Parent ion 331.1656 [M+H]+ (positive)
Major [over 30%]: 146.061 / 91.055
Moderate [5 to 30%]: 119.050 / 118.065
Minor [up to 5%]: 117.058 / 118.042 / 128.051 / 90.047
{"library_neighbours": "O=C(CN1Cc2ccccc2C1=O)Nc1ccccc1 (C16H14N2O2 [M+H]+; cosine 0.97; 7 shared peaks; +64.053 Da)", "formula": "C18H22N2O4", "precursor_ion": "C18H23N2O4+", "smiles": "C1(=O)c2ccccc2CN1CC(=O)N1CCC(CCC(=O)O)CC1", "instrument": "Bruker timsTOF Pro 2", "collision_energy": "60 eV", "ccs": "182.4"}
